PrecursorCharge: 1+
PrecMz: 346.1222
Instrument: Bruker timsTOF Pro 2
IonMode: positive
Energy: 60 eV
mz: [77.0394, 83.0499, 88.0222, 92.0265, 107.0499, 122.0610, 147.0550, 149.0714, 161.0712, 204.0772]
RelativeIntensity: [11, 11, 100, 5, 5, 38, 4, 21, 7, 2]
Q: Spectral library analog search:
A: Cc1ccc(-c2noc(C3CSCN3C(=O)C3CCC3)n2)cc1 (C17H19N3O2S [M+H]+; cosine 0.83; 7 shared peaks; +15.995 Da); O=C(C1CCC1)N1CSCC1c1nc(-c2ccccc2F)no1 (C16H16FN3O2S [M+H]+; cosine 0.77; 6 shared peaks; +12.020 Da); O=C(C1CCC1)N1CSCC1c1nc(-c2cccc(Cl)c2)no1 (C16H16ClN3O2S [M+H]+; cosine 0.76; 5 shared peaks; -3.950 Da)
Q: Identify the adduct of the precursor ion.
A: [M+H]+
Q: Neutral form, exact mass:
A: 345.1147
Q: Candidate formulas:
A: C17H19N3O3S (+0.6 ppm), C17H16FN3O4 (+7.1 ppm), C10H19F3N5O3P (-8.2 ppm); 71 CHNOPSFCl formulas within 10 ppm
Q: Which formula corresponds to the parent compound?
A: C17H19N3O3S
Q: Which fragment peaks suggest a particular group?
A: 77.0394 = phenyl
Q: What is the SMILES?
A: COc1ccc(-c2noc(C3CSCN3C(=O)C3CCC3)n2)cc1
